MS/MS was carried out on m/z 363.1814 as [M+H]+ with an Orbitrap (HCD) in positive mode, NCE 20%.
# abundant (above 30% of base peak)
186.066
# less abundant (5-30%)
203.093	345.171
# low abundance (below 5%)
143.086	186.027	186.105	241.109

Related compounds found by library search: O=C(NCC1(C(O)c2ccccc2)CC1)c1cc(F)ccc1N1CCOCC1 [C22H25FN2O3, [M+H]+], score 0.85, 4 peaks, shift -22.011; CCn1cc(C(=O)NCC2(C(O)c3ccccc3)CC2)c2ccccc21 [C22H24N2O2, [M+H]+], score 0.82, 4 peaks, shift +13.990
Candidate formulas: C21H22N4O2 (-0.4 ppm), C11H20F2N10O2 (+0.7 ppm), C14H28F2O8 (-3.0 ppm), C16H22F4N4O (+3.2 ppm), C14H19FN10O (+3.8 ppm); 33 CHNOPSFCl formulas within 5 ppm
Formula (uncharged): C21H22N4O2
Can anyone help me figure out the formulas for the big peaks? 345.171 C21H21N4O+, 203.093 C10H11N4O+, 186.066 C10H8N3O+, 143.086 C11H11+
What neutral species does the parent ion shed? H2O (water) to 345.171
Structural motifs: amide, alcohol, benzene ring, pyridine, pyrazole
What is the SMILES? Cn1cc(C(=O)NCC2(C(O)c3ccccc3)CC2)c(-c2cccnc2)n1
